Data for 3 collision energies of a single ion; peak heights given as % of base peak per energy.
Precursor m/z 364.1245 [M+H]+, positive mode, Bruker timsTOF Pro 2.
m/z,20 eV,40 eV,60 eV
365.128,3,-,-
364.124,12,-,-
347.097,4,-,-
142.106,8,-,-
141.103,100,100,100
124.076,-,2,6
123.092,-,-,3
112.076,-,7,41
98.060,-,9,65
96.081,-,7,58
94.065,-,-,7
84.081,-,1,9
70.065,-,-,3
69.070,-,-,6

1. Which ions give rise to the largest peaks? 141.103 C7H13N2O+; 112.076 C6H10NO+; 98.060 C5H8NO+; 96.081 C6H10N+
2. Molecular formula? C16H18FN5O2S
3. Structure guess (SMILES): NC(=O)C1CCN(Cc2nnc(C(=O)Nc3ccc(F)cc3)s2)CC1
